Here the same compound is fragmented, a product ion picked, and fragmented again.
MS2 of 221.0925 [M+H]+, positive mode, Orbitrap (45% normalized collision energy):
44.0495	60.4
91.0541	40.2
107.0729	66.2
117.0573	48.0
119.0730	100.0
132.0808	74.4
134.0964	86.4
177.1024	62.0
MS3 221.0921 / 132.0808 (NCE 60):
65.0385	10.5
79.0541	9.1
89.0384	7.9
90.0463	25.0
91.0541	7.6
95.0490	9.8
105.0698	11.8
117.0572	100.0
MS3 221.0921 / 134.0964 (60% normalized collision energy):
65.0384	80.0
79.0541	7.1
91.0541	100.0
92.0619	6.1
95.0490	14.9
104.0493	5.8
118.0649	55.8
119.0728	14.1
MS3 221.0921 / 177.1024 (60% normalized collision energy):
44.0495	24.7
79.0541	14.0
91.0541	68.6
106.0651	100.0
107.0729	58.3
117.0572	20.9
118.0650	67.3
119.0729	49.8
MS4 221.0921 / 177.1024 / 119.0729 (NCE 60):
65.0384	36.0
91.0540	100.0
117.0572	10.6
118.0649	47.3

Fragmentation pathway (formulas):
C11H13N2O3+, minus C2H3NO3 gives C9H10N+
C11H13N2O3+, minus C2HNO3 gives C9H12N+
C11H13N2O3+, minus CO2 gives C10H13N2O+, minus C2H4NO gives C8H9N+
Identify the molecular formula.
C11H12N2O3
SMILES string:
Cc1cc(C(=O)O)ccc1N1CCNC1=O
